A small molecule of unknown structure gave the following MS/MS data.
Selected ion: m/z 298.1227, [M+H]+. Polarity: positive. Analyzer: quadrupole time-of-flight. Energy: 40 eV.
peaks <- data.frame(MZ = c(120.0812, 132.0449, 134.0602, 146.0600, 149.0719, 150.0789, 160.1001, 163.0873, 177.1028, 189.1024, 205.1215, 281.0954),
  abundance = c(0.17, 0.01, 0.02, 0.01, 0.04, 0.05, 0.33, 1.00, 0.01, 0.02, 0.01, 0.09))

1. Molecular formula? C13H19N3O3S
2. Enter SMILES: CCS(=O)(=O)N1CCN(c2ccc(C(N)=O)cc2)CC1
